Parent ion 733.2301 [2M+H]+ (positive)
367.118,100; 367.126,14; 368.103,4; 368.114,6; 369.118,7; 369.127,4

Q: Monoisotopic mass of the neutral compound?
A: 366.1128
Q: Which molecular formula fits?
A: C19H15FN4O3
Q: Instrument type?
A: Bruker timsTOF Pro 2
Q: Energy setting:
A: 20 eV
Q: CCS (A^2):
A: 259.9
